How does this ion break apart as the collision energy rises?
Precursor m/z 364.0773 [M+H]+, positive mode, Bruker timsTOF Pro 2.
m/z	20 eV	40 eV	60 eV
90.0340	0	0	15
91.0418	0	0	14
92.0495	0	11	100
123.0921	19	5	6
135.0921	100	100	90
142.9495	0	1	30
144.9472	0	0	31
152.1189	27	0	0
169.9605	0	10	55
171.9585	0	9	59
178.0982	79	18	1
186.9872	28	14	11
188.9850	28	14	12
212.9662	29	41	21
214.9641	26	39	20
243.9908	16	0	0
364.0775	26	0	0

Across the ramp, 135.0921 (C8H11N2+) is the base peak at the low end and 92.0495 (C6H6N+) at the high end.
Q: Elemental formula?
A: C15H18BrN5O
Q: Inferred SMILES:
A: Cc1nc(NC(=O)NCc2cccnc2N(C)C)ccc1Br
